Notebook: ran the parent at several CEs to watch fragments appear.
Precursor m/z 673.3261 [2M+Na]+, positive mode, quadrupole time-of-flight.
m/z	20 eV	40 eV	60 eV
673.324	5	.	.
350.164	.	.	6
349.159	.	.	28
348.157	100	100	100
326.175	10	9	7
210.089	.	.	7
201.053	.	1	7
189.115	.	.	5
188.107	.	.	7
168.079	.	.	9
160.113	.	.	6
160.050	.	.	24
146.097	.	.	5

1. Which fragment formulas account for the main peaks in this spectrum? 348.157 C20H23NNaO3+; 160.050 C8H9NaO2+
2. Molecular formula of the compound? C20H23NO3
3. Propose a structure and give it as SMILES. COc1cc(C)ccc1OCC(=O)N1c2ccccc2CCC1C
